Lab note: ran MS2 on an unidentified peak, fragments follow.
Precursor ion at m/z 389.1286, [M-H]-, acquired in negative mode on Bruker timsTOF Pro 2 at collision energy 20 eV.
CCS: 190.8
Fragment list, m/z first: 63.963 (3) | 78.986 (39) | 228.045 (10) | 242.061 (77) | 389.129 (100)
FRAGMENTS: 242.061 C9H12N3O3S-; 228.045 C8H10N3O3S-; 78.986 CH3O2S-
FORMULA: C18H22N4O4S
GROUPS: amide; sulfonamide; benzene ring; pyrimidine
SMILES: Cc1ccccc1CNC(=O)Cn1cnc2c(c1=O)CCN(S(C)(=O)=O)C2
